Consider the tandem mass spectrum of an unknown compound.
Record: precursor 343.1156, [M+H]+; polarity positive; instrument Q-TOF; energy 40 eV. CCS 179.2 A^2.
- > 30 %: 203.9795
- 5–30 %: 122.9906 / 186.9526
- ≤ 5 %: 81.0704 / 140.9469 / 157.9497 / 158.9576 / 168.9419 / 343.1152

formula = C15H22N2O3S2
smiles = Cc1cc(S(N)(=O)=O)sc1C(=O)N1CCCC2CCCCC21
name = 5-(decahydroquinoline-1-carbonyl)-4-methylthiophene-2-sulfonamide
